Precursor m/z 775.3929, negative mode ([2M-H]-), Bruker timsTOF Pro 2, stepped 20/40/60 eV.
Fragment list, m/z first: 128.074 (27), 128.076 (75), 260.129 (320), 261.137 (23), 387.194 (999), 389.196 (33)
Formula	C21H28N2O5
Rdbe	9
Smiles	O=C(O)CC1CN(C(=O)C2CCN(C(=O)CCc3ccccc3)CC2)CCO1
